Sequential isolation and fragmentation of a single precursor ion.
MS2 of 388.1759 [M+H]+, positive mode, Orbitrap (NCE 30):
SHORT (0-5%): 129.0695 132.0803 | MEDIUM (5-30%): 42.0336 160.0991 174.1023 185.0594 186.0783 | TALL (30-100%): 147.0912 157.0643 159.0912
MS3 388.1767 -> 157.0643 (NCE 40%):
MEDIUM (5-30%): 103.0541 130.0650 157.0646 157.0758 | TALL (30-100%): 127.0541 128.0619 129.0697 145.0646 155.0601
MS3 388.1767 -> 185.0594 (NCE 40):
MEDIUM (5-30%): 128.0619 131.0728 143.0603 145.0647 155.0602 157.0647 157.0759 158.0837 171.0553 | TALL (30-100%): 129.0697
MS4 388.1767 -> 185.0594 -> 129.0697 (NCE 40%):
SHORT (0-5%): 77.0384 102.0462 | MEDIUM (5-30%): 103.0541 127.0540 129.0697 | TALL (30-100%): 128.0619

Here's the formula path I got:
C22H22N5O2+ -(C11H13N5O)-> C11H9O+
C22H22N5O2+ -(C10H13N5)-> C12H9O2+ -(C2O2)-> C10H9+
FORMULA	C22H21N5O2
SMILES	Cc1ccc(-n2nnnc2CNC(=O)COc2ccc3ccccc3c2)cc1C
